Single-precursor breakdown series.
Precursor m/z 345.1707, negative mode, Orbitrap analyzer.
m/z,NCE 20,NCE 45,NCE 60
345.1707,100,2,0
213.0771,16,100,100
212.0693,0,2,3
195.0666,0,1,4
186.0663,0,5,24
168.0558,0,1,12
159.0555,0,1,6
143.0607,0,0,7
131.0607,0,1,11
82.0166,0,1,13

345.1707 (C21H21N4O-) is most intense at low collision energy but is overtaken by 213.0771 (C11H9N4O-) at high collision energy.
Question: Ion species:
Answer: [M-H]-
Question: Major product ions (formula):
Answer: 213.0771 C11H9N4O-, 186.0663 C10H8N3O-, 168.0558 C10H6N3-, 131.0607 C8H7N2-
Question: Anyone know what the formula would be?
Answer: C21H22N4O
Question: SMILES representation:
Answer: c1cccc(CCC(C)N2CC(O)=C(c3nc4ccccc4[nH]3)C2=N)c1
